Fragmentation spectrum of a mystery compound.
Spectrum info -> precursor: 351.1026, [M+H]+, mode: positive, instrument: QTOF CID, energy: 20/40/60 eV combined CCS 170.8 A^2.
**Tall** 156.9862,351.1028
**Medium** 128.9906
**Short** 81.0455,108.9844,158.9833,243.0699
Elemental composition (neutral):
C16H16ClFN4O2
Substructure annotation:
amide; benzene ring; piperazine; pyrazole; aryl fluoride; aryl chloride
Annotation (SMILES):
O=C(Cn1cccn1)N1CCN(C(=O)c2ccc(F)cc2Cl)CC1
